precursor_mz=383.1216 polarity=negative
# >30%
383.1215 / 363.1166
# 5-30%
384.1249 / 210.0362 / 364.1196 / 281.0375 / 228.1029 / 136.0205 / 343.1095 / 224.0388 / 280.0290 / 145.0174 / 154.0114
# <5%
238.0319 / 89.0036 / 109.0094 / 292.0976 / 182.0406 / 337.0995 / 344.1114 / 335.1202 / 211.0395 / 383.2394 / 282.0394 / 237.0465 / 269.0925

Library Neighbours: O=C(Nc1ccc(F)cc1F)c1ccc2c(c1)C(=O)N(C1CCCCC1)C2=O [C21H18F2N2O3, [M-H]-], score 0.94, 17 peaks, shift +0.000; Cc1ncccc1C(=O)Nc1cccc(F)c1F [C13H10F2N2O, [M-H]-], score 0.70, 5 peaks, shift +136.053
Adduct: [M-H]-
Formula: C21H18F2N2O3
Fragments: 363.1166 C21H16FN2O3-, 281.0375 C15H6FN2O3-, 228.1029 C14H14NO2-, 210.0362 C13H5FNO-, 136.0205 C7H3FNO-
Neutral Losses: FH (hydrogen fluoride) to 363.1166
Smiles: O=C(Nc1cc(F)ccc1F)c1ccc2c(c1)C(=O)N(C1CCCCC1)C2=O
Instrument: Bruker timsTOF Pro 2
Collision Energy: stepped 20/40/60 eV
Ccs: 196.1
